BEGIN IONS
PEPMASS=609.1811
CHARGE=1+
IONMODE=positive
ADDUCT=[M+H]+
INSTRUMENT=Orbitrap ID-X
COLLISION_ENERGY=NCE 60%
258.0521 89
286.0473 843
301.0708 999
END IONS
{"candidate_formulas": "C18H30F2N6O15 (+0.2 ppm), C28H32O15 (-0.5 ppm), C24H40Cl2FO10P (+3.0 ppm), C22H25F5N8O7 (-4.6 ppm); 469 CHNOPSFCl formulas within 5 ppm", "formula": "C28H32O15", "fragments": "301.0708 C16H13O6+; 286.0473 C15H10O6+; 258.0521 C14H10O5+", "groups": "phenol, alcohol, methoxy, glycoside, benzene ring", "name": "Neodiosmin", "smiles": "COc1ccc(-c2cc(=O)c3c(O)cc(OC4OC(CO)C(O)C(O)C4OC4OC(C)C(O)C(O)C4O)cc3o2)cc1O"}
